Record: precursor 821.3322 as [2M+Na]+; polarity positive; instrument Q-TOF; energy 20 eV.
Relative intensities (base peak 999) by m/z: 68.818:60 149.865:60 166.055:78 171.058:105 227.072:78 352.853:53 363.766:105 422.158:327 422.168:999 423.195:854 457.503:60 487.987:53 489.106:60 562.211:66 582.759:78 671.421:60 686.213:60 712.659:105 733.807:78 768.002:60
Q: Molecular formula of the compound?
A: C20H25N5O2S
Q: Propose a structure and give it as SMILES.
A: CC(C(=O)N1CCCC1)N1CCN(C(=O)c2cnc(-c3ccccn3)s2)CC1
Q: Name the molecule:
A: 2-{4-[2-(pyridin-2-yl)-1,3-thiazole-5-carbonyl]piperazin-1-yl}-1-(pyrrolidin-1-yl)propan-1-one
